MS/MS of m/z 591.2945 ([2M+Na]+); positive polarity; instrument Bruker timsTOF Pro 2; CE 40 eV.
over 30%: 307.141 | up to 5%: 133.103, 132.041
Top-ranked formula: C17H20N2O2
What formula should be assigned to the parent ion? C34H40N4NaO4+
Enter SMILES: C1CC1c1cc(C(=O)NC(C)c2cccc(C)c2C)no1
Name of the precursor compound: 5-cyclopropyl-N-[1-(2,3-dimethylphenyl)ethyl]-1,2-oxazole-3-carboxamide
